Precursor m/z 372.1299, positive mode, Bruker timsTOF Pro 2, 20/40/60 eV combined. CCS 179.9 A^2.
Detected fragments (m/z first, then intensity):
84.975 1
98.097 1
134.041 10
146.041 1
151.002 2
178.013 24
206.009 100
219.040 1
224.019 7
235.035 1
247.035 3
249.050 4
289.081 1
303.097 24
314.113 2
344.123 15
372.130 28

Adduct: [M+H]+
Neutral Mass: 371.1216
Formula: C18H18FN5OS
Smiles: O=C(c1csc(-c2ccccc2F)n1)N1CCCC(Cn2ccnn2)C1
